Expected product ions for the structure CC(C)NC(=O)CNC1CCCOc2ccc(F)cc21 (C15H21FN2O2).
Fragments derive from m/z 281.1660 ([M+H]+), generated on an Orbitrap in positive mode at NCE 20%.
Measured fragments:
mz <- c(60.0807, 109.0448, 117.1022, 165.0711)
y <- c(7, 4, 100, 98)
ann <- c("C3H10N+", "C7H6F+", "C5H13N2O+", "C10H10FO+")
